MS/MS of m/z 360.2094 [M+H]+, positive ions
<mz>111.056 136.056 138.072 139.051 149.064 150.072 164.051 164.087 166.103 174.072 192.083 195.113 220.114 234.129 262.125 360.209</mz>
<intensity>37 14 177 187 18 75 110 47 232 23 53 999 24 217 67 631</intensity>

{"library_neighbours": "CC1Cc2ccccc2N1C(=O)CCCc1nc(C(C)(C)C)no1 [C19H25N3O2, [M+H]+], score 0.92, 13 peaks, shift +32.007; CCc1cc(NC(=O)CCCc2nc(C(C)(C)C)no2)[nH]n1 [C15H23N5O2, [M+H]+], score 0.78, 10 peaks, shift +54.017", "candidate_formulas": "C20H26FN3O2 (+3.4 ppm), C12H31ClFN7S (-3.6 ppm), C15H29N5O3S (+8.4 ppm); 42 CHNOPSFCl formulas within 10 ppm", "formula": "C20H26FN3O2", "fragments": "234.129 C14H17FNO+; 195.113 C10H15N2O2+; 166.103 C10H13FN+; 139.051 C6H7N2O2+; 138.072 C8H9FN+", "smiles": "Cc1ccc(F)c2c1N(C(=O)CCCc1nc(C(C)(C)C)no1)CCC2", "name": "4-(3-tert-butyl-1,2,4-oxadiazol-5-yl)-1-(5-fluoro-8-methyl-1,2,3,4-tetrahydroquinolin-1-yl)butan-1-one", "instrument": "Bruker timsTOF Pro 2", "collision_energy": "stepped 20/40/60 eV", "ccs": "188.2"}
